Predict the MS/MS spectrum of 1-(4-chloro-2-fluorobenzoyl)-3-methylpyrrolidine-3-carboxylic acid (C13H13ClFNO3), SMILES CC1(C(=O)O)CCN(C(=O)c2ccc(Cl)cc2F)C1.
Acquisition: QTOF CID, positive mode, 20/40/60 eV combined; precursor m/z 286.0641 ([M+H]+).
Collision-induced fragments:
pic 108.985 / 8 C6H2Cl+
pic 128.991 / 30 C6H3ClF+
pic 156.986 / 100 C7H3ClFO+
pic 240.060 / 18 C12H12ClFNO+
pic 286.065 / 19 C13H14ClFNO3+
CCS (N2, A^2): 158.7
